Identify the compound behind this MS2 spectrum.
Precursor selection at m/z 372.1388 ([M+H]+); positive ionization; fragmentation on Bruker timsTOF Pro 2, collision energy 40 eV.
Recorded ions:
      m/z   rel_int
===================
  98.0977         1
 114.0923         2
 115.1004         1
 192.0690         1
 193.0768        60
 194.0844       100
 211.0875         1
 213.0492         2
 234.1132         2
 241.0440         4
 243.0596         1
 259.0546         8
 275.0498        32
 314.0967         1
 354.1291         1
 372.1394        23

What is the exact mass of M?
371.1304
Give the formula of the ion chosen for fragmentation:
C19H22N3O3S+
What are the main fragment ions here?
259.0546 C13H11N2O2S+; 241.0440 C13H9N2OS+; 193.0768 C13H9N2+
Any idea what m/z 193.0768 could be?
C13H9N2+
Determine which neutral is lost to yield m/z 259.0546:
C6H11NO
Formula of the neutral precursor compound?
C19H21N3O3S
Double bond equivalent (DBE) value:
11
Substructure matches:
sulfonamide, benzene ring, pyridine, morpholine, imidazole
Please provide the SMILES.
CC1CN(S(=O)(=O)c2cccc(-c3cn4ccccc4n3)c2)CC(C)O1
